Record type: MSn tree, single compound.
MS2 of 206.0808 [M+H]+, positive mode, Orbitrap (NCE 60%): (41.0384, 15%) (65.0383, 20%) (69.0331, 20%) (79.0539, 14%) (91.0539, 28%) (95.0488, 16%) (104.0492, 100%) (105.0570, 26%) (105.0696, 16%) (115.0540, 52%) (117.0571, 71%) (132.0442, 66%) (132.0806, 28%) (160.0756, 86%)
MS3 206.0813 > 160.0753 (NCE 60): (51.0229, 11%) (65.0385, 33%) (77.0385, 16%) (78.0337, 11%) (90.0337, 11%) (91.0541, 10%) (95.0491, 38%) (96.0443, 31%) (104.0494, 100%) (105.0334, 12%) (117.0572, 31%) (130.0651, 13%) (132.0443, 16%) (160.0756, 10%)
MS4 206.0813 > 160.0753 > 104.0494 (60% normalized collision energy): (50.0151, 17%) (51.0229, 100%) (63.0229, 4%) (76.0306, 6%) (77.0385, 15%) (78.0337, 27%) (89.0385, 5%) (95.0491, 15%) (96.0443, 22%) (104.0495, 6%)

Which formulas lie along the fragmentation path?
C11H12NO3+ -(CH2O2)-> C10H10NO+ -(C3H4O)-> C7H6N+
Q: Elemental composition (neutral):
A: C11H11NO3
Q: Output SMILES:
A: C1CC(=O)N(c2cccc(C(=O)O)c2)C1
